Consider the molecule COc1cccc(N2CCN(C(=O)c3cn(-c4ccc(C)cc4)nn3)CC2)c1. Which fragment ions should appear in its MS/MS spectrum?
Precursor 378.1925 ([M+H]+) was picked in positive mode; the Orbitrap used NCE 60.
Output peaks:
91.054 / 77 "C7H7+"; 117.057 / 131 "C8H7N+"; 118.065 / 67 "C8H8N+"; 130.065 / 107 "C9H8N+"; 132.081 / 84 "C9H10N+"; 134.060 / 63 "C8H8NO+"; 158.060 / 162 "C10H8NO+"; 160.076 / 999 "C10H10NO+"
